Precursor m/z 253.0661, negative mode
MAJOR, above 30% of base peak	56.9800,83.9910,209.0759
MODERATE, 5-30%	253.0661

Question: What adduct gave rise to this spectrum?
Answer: [M-H]-
Question: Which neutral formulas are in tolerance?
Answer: C11H12ClFN4 (-0.3 ppm), C11H14N2O3S (+3.4 ppm), C9H16F2N2S2 (+4.2 ppm), C8H13ClF2N4O (-4.8 ppm), C10H16ClFO4 (+5.0 ppm); 14 CHNOPSFCl formulas within 5 ppm
Question: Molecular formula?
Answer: C11H14N2O3S
Question: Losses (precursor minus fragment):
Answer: CO2 (carbon dioxide) to 209.0759
Question: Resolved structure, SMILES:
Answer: O=C(O)CC1CCCCN1C(=O)c1cncs1
Question: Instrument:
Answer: Orbitrap ID-X, MSn scans merged into one pseudo-MS2
Question: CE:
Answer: merged NCE 20/30/40/60
